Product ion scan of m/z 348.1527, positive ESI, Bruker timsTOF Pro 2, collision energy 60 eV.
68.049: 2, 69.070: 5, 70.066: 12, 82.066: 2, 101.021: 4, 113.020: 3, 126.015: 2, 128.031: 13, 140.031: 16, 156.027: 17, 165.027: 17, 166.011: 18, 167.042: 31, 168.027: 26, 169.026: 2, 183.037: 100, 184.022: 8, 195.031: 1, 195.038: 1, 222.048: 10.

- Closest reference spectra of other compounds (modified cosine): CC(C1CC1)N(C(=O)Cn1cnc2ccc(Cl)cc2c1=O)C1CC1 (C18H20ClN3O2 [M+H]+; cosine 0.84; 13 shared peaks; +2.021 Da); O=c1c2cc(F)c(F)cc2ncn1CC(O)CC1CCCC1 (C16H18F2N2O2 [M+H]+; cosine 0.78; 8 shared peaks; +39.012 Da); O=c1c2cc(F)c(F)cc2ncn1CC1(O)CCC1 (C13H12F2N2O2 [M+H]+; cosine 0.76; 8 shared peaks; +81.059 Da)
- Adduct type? [M+H]+
- Mass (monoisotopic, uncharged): 347.1445
- Elemental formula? C18H19F2N3O2
- Can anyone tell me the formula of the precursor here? C18H20F2N3O2+
- Assigned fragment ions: 183.037 C8H5F2N2O+; 167.042 C8H5F2N2+; 166.011 C8H2F2NO+; 165.027 C8H3F2N2+; 70.066 C4H8N+
- Structure, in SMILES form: C1CC1N(C(=O)Cn1cnc2cc(F)c(F)cc2c1=O)C(C)C1CC1
